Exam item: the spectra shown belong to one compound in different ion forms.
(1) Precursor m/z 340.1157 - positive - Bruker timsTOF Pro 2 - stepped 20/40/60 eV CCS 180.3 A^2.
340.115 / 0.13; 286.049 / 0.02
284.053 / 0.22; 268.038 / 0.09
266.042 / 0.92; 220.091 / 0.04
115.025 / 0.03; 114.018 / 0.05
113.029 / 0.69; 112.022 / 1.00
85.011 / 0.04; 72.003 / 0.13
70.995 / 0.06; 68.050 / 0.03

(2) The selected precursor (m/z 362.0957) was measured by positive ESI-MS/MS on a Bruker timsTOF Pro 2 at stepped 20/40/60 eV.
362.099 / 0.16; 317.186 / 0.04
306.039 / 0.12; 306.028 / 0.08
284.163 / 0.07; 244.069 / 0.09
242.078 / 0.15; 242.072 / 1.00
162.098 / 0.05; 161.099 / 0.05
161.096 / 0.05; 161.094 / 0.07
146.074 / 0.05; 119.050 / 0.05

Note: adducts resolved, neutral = 339.1084 from 340.1157 as [M+H]+, 339.1065 from 362.0957 as [M+Na]+.
Q: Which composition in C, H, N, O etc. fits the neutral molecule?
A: C15H21N3O2S2
Q: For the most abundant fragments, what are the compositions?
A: from the [M+Na]+ precursor, 242.072 C11H13N3NaS+
Q: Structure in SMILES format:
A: Cc1csc(CN(C)c2ccc(S(=O)(=O)C(C)(C)C)nc2)n1
